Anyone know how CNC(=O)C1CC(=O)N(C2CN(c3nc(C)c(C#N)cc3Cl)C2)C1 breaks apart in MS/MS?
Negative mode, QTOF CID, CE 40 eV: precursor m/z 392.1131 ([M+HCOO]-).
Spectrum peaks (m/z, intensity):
(84.046,7.6) <C4H6NO->
(112.040,100.0) <C5H6NO2->
(166.018,5.8) <C7H5ClN3->
CCS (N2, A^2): 192.2
